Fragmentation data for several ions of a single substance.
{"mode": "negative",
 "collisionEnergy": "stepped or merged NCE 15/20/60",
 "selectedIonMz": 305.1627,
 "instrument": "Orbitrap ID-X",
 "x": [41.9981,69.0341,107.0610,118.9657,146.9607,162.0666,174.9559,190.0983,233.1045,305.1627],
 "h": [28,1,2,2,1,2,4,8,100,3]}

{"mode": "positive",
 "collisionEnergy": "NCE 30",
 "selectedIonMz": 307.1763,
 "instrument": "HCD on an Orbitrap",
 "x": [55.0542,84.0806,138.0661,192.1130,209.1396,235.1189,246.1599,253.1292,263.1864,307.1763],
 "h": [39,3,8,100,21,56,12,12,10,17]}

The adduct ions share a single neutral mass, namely 306.1700 from 305.1627 as [M-H]-; 306.1690 from 307.1763 as [M+H]+.
- What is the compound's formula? C15H22N4O3
- Which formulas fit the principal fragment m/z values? from the [M-H]- precursor, 233.1045 C11H13N4O2-, 190.0983 C10H12N3O-, 41.9981 CNO-
- Report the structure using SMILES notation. Cc1cc(=O)[nH]c(N2CCCC(NC(=O)OCC3CC3)C2)n1
